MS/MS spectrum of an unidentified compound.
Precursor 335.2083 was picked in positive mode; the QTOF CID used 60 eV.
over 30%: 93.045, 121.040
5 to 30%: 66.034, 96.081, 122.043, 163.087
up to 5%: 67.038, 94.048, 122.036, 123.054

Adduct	[M+H]+
Formula	C17H26N4O3
Smiles	CNC(=O)CC1(O)CCCN(C(=O)c2ccc(NC(C)C)nc2)C1
